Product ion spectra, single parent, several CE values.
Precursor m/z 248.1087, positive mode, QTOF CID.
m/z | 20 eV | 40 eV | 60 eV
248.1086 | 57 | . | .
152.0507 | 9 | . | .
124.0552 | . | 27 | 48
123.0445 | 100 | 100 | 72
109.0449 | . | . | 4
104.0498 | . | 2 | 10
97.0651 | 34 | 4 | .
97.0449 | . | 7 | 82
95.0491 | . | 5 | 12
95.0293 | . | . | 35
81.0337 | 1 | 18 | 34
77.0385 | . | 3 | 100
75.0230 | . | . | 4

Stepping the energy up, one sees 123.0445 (C7H7O2+) lose its lead to 77.0385 (C6H5+).
Q: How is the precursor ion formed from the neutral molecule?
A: [M+H]+
Q: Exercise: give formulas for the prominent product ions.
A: 124.0552 C7H7FN+, 123.0445 C7H7O2+, 97.0651 C6H9O+, 97.0449 C6H6F+, 95.0491 C6H7O+, 95.0293 C6H4F+, 81.0337 C5H5O+, 77.0385 C6H5+
Q: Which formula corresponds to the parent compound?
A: C14H14FNO2
Q: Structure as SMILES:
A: c1(C)ccc(NC(=O)c2cc(C)oc2C)c(F)c1
Q: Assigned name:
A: N-(2-fluoro-4-methylphenyl)-2,5-dimethylfuran-3-carboxamide
